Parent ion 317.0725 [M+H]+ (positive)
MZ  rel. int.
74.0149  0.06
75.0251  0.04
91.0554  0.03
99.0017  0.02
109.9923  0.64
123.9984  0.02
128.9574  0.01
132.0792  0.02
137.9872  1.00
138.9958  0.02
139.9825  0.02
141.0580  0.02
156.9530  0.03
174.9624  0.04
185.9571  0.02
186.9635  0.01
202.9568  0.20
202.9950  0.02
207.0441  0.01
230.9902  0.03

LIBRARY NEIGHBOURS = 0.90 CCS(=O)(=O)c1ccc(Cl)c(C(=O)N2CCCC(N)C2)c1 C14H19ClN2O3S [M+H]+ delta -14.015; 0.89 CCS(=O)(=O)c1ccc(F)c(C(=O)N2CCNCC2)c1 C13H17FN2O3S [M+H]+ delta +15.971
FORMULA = C13H17ClN2O3S
FRAGMENTS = 202.9568 C7H4ClO3S+; 174.9624 C6H4ClO2S+; 137.9872 C7H3ClO+; 74.0149 C6H2+
SMILES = CCS(=O)(=O)c1ccc(Cl)c(C(=O)N2CCC(N)C2)c1
INSTRUMENT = Bruker timsTOF Pro 2
COLLISION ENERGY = 60 eV
CCS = 172.3
